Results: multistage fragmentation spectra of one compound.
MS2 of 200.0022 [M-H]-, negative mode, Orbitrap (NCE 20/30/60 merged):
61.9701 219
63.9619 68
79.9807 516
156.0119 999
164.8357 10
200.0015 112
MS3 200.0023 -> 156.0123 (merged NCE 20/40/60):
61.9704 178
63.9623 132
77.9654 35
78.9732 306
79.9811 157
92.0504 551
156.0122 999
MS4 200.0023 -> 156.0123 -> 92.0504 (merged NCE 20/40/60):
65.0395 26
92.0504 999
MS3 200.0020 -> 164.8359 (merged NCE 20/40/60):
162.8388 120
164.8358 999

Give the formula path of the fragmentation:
C7H6NO4S- -(CO2)-> C6H6NO2S-
Which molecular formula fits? C7H7NO4S. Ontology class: Benzene and substituted derivatives / Benzenesulfonamides. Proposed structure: O=S(N)(=O)c1ccc(C(=O)O)cc1. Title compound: 4-Sulfamoylbenzoic acid.
